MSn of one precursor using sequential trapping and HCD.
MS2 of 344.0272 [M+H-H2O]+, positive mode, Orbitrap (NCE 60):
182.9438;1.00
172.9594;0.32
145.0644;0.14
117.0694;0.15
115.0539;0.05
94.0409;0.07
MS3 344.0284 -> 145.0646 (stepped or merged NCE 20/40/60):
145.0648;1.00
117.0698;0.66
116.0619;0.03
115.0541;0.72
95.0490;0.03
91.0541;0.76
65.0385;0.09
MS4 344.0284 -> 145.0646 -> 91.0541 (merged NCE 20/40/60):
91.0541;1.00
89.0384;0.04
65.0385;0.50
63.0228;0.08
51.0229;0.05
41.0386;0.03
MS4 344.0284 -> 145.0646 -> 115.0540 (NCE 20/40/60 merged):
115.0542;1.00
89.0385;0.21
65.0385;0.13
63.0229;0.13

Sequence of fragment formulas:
C17H15BrNO2+ -(C7H6BrNO)-> C10H9O+ -(C3H2O)-> C7H7+
C17H15BrNO2+ -(C7H6BrNO)-> C10H9O+ -(CH2O)-> C9H7+
{"formula": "C17H16BrNO3", "smiles": "O=C(NCC1(O)CCOc2ccccc21)c1cccc(Br)c1"}
